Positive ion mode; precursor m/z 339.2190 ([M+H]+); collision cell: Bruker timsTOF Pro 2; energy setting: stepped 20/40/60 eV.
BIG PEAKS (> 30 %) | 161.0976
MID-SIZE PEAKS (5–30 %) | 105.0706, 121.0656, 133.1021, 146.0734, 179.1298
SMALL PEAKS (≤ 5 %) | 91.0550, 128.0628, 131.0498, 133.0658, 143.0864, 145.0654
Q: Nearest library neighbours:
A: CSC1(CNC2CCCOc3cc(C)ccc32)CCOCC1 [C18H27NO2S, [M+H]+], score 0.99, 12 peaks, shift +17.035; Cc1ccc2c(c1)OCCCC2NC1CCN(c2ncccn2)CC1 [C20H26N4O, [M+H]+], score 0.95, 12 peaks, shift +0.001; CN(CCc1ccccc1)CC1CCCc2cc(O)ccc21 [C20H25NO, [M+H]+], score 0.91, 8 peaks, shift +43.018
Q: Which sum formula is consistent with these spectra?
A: C20H26N4O
Q: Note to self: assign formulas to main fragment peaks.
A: 161.0976 C11H13O+; 146.0734 C8H8N3+; 133.1021 C10H13+; 121.0656 C8H9O+; 105.0706 C8H9+
Q: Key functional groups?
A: secondary amine; benzene ring; piperidine; pyrimidine
Q: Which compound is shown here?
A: N-(7-methyl-2,3,4,5-tetrahydro-1-benzoxepin-5-yl)-1-(pyrimidin-2-yl)piperidin-4-amine
Q: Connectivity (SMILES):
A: Cc1ccc2c(c1)C(NC1CCN(c3ncccn3)CC1)CCCO2
